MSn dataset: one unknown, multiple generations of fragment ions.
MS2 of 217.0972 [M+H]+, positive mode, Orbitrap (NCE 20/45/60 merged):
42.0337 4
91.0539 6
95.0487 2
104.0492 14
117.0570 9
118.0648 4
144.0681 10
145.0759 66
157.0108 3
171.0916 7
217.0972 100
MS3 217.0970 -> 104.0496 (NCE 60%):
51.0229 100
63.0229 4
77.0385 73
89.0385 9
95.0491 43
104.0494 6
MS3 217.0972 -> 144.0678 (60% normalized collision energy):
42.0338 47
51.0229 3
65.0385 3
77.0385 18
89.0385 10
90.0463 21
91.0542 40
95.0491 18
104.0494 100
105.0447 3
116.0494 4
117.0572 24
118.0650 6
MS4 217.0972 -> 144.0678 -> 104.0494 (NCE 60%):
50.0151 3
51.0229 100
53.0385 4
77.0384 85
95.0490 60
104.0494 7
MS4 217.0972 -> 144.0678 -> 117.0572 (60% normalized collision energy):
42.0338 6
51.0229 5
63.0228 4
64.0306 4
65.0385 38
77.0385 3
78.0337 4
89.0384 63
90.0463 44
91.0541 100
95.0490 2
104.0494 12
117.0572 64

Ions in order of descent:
C12H13N2O2+ -(C3H5O2)-> C9H8N2+ -(C2H2N)-> C7H6N+
C12H13N2O2+ -(C3H5O2)-> C9H8N2+ -(CHN)-> C8H7N+
Q: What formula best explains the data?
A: C12H12N2O2
Q: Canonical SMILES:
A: CC(C(=O)O)n1ccnc1-c1ccccc1
